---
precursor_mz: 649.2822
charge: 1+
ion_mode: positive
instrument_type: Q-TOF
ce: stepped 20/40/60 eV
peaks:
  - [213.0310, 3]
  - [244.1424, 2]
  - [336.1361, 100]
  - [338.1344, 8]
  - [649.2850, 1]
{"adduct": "[2M+Na]+", "formula": "C14H23N3O3S", "rdbe": "5", "smiles": "O=C(NCCN1CCCS1(=O)=O)NC1C2C3CCC(C3)C12", "name": "1-[2-(1,1-dioxo-1lambda6,2-thiazolidin-2-yl)ethyl]-3-{tricyclo[3.2.1.0,2,4]octan-3-yl}urea"}
